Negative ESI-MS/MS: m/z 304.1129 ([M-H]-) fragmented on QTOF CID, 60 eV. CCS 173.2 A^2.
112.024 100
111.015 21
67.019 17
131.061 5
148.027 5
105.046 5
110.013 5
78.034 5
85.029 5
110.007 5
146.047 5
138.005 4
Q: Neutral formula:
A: C15H19N3O2S
Q: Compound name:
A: (2S,3S)-2-(1,5-dimethyl-1H-pyrazol-4-yl)-N-(4-methylthiophen-3-yl)oxolane-3-carboxamide
Q: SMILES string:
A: Cc1cscc1NC(=O)C1CCOC1c1cnn(C)c1C
